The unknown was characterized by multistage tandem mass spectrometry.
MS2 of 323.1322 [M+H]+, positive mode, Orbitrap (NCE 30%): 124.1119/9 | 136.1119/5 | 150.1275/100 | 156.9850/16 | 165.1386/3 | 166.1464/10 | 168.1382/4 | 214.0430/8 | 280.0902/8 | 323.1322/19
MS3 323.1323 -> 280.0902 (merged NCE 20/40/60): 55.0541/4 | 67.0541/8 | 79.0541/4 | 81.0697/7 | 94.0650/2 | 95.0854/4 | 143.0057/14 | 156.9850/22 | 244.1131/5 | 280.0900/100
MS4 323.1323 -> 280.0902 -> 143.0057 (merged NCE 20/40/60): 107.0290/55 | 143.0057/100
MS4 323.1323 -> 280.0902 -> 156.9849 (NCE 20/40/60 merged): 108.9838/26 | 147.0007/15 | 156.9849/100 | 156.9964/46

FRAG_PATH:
C17H21ClFN2O+ -(C2H5N)-> C15H16ClFNO+ -(C8H13N)-> C7H3ClFO+
Q: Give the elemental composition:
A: C17H20ClFN2O
Q: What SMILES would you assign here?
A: O=C(c1ccc(F)cc1Cl)N1CC(N2CC3CCCC3C2)C1
